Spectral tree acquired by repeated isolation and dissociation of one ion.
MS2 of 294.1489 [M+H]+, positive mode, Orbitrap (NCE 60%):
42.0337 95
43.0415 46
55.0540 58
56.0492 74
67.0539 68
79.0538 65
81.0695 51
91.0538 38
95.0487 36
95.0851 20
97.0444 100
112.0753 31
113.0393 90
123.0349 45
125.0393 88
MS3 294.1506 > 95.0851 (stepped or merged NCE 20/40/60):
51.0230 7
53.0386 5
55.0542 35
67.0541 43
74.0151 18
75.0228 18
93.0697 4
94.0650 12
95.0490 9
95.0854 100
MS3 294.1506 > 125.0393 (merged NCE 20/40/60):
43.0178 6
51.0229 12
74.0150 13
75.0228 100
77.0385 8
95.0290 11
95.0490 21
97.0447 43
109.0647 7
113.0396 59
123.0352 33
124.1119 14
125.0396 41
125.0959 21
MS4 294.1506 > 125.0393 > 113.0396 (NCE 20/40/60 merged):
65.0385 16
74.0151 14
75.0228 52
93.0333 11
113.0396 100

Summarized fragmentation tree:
C16H21FNO3+ -(C9H10FNO3)-> C7H11+
C16H21FNO3+ -(C9H15NO2)-> C7H6FO+ -(C)-> C6H6FO+
{"formula": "C16H20FNO3", "smiles": "O=C(COc1cccc(F)c1)N1CC(C2CCOCC2)C1"}
